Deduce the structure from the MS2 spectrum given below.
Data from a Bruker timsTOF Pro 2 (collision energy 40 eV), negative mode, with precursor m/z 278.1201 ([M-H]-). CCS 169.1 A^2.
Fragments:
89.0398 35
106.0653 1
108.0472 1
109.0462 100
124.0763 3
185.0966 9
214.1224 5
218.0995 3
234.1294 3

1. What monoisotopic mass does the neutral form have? 279.1271
2. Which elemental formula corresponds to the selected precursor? C15H17FNO3-
3. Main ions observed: 185.0966 C13H13O-; 109.0462 C7H6F-; 89.0398 C7H5-
4. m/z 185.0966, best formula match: C13H13O-
5. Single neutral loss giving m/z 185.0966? C2H4FNO2
6. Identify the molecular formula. C15H18FNO3
7. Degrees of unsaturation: 7
8. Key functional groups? carboxylic acid; amide; benzene ring; piperidine; aryl fluoride
9. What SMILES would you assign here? Cc1c(F)cccc1C(=O)N1CCC(C(=O)O)C(C)C1
